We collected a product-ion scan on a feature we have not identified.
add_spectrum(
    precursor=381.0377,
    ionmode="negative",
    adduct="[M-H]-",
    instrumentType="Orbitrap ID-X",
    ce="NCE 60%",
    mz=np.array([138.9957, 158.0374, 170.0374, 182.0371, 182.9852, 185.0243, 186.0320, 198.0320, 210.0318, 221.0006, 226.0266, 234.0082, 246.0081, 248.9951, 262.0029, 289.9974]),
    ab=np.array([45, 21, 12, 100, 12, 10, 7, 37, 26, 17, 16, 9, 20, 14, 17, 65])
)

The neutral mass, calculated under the [M-H]- assumption, is 381.0377 + 1.0073 = 382.0450 Da.
formula_candidates=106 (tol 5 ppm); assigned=C17H15ClO8; error=-1.5 ppm; rdbe=10
Given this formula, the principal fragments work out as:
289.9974 C14H7ClO5-, loss of C3H7O3
262.0029 C13H7ClO4-, loss of C4H7O4
246.0081 C13H7ClO3-, loss of C4H7O5
182.9852 C8H4ClO3-, loss of C9H10O5
138.9957 C7H4ClO-, loss of C10H10O7
Each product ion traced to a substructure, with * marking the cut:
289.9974 *c1cc(O)cc(*)c1Oc1c(Cl)c(C)cc(O)c1C(=O)O
182.9852 *c1c(Cl)c(C)cc(O)c1C(=O)O
138.9957 *c1c(O)cc(C)c(Cl)c1*
Into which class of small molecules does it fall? Diphenylethers
Result: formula C17H15ClO8, SMILES COC(=O)c1cc(O)cc(OC)c1Oc1c(Cl)c(C)cc(O)c1C(=O)O
